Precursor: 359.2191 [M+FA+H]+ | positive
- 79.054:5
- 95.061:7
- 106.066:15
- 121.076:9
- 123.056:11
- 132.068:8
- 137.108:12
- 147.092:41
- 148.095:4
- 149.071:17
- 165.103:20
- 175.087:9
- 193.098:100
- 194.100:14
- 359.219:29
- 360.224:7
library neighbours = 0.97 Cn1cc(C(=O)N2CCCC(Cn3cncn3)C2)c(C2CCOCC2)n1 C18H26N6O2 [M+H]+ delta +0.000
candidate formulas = C19H27F3 (-0.5 ppm), C16H28N2O4 (+4.6 ppm), C12H30FN4O2P (-8.6 ppm); 17 CHNOPSFCl formulas within 10 ppm
formula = C16H28N2O4
fragments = 193.098 C10H13N2O2+; 175.087 C10H11N2O+; 165.103 C9H13N2O+; 149.071 C8H9N2O+; 147.092 C9H11N2+; 137.108 C8H13N2+; 123.056 C6H7N2O+; 106.066 C7H8N+
groups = amide; alcohol; tertiary amine; piperidine; morpholine
smiles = C1C(OCCO)CCCN1C(=O)C1(N2CCOCC2)CCC1
instrument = Bruker timsTOF Pro 2
collision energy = stepped 20/40/60 eV
ccs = 179.3
